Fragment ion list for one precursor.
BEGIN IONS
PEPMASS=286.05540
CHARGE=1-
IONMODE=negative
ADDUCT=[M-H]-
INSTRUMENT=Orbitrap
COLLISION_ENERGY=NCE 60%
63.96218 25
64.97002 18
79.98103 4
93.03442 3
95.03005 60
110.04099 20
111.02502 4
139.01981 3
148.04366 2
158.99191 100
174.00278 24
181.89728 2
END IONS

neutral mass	287.0628
formula	C12H14FNO4S
groups	carboxylic acid; sulfonamide; benzene ring; piperidine; aryl fluoride
smiles	O=C(O)C1CCN(S(=O)(=O)c2ccc(F)cc2)CC1
name	1-[(4-fluorophenyl)sulfonyl]-4-piperidinecarboxylic acid
